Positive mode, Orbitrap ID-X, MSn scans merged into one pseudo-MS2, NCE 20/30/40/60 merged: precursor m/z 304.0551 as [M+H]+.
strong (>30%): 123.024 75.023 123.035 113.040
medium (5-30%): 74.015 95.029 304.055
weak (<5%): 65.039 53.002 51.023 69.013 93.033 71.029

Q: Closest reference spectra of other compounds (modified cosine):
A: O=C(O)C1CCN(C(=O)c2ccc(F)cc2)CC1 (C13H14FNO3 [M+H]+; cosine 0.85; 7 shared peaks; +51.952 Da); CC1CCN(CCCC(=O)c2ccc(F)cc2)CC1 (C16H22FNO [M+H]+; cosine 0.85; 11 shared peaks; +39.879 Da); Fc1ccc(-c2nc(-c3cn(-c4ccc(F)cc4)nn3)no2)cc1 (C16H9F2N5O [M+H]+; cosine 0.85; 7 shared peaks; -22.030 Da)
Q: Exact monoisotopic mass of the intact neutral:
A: 303.0478
Q: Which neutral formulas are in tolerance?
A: C8H9F4N3O5 (0.0 ppm), C8H18ClN3O3S2 (0.0 ppm), C14H10FN3O2S (+0.2 ppm), C7H18N3O4PS2 (+0.6 ppm), C13H12ClF2NO3 (+1.5 ppm); 27 CHNOPSFCl formulas within 5 ppm
Q: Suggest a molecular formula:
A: C14H10FN3O2S
Q: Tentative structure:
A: c1(Cc2nnc(NC(=O)c3ccc(F)cc3)o2)cccs1
